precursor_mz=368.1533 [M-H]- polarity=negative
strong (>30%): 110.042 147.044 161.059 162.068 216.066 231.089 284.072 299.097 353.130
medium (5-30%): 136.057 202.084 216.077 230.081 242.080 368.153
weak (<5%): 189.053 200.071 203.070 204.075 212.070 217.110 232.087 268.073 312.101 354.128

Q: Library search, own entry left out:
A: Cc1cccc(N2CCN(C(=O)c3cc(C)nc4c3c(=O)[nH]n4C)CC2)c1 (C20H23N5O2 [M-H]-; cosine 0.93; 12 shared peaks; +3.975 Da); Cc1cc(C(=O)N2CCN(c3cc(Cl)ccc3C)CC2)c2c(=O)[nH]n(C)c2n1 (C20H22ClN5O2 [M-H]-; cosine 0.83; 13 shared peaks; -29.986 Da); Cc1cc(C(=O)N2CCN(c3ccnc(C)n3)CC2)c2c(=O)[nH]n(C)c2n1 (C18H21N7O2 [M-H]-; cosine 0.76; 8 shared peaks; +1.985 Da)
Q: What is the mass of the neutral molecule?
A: 369.1601
Q: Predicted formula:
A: C19H20FN5O2
Q: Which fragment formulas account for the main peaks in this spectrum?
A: 353.130 C18H16FN5O2-, 242.080 C12H10N4O2-, 231.089 C11H11N4O2-, 230.081 C11H10N4O2-, 216.077 C11H10N3O2-, 216.066 C10H8N4O2-, 136.057 C8H7FN-, 110.042 C6H5FN-
Q: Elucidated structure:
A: Cc1cc(C(=O)N2CCN(c3ccc(F)cc3)CC2)c2c(=O)[nH]n(C)c2n1
Q: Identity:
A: 4-[4-(4-fluorophenyl)piperazine-1-carbonyl]-1,6-dimethyl-1H,2H,3H-pyrazolo[3,4-b]pyridin-3-one
Q: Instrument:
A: Bruker timsTOF Pro 2
Q: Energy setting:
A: 40 eV
Q: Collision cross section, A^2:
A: 191.8
